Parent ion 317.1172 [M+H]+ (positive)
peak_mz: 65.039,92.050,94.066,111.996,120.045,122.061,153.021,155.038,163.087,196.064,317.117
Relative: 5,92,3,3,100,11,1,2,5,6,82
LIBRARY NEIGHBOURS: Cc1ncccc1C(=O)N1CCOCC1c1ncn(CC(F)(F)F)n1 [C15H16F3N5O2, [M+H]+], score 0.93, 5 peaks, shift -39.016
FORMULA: C16H17ClN4O
FRAGMENTS: 122.061 C7H8NO+, 120.045 C7H6NO+, 92.050 C6H6N+
SMILES: Cc1cncc(C(=O)N2CCN(c3ccc(Cl)cn3)CC2)c1
INSTRUMENT: Bruker timsTOF Pro 2
COLLISION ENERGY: stepped 20/40/60 eV
CCS: 174.4
